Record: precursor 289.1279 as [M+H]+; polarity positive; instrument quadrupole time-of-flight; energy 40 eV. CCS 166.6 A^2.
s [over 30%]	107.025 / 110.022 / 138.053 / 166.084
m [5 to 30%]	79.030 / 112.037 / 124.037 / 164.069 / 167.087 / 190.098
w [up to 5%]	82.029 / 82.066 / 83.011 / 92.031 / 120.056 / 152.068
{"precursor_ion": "C12H16F3N4O+", "formula": "C12H15F3N4O", "rdbe": "6", "smiles": "O=C(NC1CCCN(CC(F)(F)F)C1)c1cncnc1"}
